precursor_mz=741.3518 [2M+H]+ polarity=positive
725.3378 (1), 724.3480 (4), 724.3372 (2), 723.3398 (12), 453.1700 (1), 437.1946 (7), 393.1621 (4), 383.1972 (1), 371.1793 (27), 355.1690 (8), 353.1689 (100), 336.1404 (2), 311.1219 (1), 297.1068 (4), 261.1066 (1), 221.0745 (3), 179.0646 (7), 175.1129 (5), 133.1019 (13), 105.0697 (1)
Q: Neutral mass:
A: 370.1715
Q: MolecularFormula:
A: C21H26N2O2S
Q: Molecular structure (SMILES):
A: N#Cc1c(NC(=O)CC23CC4CC(CC(O)(C4)C2)C3)sc2c1CCCC2
Q: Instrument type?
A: Bruker timsTOF Pro 2
Q: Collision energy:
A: 20/40/60 eV combined
Q: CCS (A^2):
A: 270.4
